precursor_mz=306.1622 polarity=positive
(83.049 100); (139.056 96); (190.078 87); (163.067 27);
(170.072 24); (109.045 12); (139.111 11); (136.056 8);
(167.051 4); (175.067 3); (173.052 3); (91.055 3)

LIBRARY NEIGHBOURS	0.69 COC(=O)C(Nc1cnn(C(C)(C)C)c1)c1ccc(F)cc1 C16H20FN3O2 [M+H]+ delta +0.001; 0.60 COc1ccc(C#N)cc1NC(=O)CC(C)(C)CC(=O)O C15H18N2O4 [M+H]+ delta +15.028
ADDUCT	[M+H]+
FORMULA	C16H20FN3O2
SMILES	COC(=O)C(Nc1cnn(C(C)(C)C)c1)c1ccccc1F
INSTRUMENT	Bruker timsTOF Pro 2
COLLISION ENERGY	40 eV
CCS	172.7
